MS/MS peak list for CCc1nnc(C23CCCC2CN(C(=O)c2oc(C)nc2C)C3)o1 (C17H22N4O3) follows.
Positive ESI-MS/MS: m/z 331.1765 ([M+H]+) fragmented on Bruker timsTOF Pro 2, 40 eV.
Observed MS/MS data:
>30%: m/z 93.070	96.045	97.041	124.040	178.103	191.119	206.130	234.125
5-30%: m/z 99.056	114.067	163.087	177.103
CCS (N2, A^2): 178.9
